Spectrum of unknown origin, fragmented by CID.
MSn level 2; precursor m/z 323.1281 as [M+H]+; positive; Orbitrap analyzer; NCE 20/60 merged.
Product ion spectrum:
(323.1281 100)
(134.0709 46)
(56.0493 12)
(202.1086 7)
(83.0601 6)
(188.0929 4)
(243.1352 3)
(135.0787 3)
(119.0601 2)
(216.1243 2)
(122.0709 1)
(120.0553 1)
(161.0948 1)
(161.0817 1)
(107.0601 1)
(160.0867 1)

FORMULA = C13H18N6O2S
GROUPS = aniline nitrogen, sulfonamide, piperazine, imidazole
SMILES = Cc1nccn1-c1ccc(N2CCN(S(C)(=O)=O)CC2)nn1
